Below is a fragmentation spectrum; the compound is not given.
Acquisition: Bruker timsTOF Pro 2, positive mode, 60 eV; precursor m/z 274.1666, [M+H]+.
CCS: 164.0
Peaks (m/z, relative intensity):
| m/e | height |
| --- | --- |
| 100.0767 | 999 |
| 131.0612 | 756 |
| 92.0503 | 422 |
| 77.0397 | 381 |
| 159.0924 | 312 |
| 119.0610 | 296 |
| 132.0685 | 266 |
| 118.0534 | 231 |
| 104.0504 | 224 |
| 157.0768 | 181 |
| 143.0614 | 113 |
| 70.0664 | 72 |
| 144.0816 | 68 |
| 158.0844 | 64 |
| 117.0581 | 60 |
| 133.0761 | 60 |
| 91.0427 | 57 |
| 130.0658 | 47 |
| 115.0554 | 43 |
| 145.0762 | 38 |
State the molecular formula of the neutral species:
C14H19N5O
Best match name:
4-[3-(1-phenyl-1H-1,2,3,4-tetrazol-5-yl)propyl]morpholine
What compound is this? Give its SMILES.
c1ccc(-n2nnnc2CCCN2CCOCC2)cc1
